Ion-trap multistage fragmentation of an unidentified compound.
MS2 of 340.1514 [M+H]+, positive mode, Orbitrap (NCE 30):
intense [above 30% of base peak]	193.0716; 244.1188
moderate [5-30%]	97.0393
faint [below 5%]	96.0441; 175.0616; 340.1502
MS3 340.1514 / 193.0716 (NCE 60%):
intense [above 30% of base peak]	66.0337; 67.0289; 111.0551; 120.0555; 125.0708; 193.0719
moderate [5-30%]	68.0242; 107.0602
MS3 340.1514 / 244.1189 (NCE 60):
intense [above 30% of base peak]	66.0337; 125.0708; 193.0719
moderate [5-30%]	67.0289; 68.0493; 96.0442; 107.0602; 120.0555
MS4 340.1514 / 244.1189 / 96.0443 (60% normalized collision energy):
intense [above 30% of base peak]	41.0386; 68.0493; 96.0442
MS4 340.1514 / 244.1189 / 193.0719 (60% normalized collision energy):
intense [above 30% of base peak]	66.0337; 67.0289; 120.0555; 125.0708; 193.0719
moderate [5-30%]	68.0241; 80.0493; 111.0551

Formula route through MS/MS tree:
C16H18N7O2+, minus C4H4N2O gives C12H14N5O+, minus C7H8N4 gives C5H6NO+
1. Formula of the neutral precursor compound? C16H17N7O2
2. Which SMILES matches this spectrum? Cc1cc(C)n2nc(C(=O)N3CCC(Oc4ncccn4)C3)nc2n1
